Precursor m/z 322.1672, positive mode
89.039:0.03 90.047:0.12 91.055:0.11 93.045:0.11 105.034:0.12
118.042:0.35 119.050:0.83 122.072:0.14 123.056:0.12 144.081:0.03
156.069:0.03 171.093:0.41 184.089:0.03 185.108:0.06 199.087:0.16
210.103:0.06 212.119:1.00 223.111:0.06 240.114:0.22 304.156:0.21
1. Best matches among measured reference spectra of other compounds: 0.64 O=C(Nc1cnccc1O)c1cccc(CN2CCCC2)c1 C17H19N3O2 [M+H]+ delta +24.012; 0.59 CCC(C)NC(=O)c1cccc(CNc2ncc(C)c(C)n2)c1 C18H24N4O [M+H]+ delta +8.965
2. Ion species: [M+H]+
3. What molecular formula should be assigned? C18H19N5O
4. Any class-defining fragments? 105.034 = benzoyl; 91.055 = benzyl/tropylium
5. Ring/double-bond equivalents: 12
6. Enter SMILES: Cc1cnn(Cc2ccc(C(=O)Nc3cc4n(n3)CCC4)cc2)c1
7. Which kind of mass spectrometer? Bruker timsTOF Pro 2
8. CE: 40 eV
9. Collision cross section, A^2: 188.9
